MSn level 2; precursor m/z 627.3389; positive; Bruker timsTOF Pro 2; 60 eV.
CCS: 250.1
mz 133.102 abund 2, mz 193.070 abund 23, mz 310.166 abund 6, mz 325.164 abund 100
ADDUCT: [2M+Na]+
FORMULA: C16H22N4O2
RDBE: 8
GROUPS: amide, benzene ring
SMILES: Cc1ccc(C)c(C(C)N(C)C(=O)Cn2ncn(C)c2=O)c1
